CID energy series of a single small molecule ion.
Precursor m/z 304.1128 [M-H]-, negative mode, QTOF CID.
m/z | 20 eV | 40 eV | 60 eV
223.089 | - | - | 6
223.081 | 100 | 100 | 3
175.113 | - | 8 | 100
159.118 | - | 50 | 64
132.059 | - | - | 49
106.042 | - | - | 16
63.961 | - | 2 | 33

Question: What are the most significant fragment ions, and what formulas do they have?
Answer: 223.081 C12H15O2S-; 159.118 C12H15-; 63.961 O2S-
Question: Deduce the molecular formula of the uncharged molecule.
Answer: C15H19N3O2S
Question: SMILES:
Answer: O=S(=O)(Cc1c[nH]nn1)c1ccc(C2CCCCC2)cc1
